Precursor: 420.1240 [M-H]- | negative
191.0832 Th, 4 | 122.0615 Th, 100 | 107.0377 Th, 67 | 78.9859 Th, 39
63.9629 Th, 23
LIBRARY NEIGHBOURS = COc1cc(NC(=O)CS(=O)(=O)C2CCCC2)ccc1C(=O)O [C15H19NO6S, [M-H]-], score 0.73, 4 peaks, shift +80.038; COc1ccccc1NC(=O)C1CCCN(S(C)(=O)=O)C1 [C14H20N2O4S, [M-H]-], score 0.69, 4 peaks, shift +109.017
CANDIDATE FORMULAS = C19H23N3O6S (+1.2 ppm), C14H21F2N7O4S (-7.4 ppm), C16H19N7O7 (-7.9 ppm), C16H24ClF4NO5 (+8.0 ppm), C22H25ClFNO2S (+8.1 ppm); 176 CHNOPSFCl formulas within 10 ppm
FORMULA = C19H23N3O6S
FRAGMENTS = 122.0615 C7H8NO-, 107.0377 C6H5NO-, 78.9859 CH3O2S-
RDBE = 10
SMILES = COc1cccc(NC(=O)CN(CC(=O)Nc2cccc(OC)c2)S(C)(=O)=O)c1
NAME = N-(3-methoxyphenyl)-2-(N-{[(3-methoxyphenyl)carbamoyl]methyl}methanesulfonamido)acetamide
INSTRUMENT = Bruker timsTOF Pro 2
COLLISION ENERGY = 60 eV
CCS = 195.5
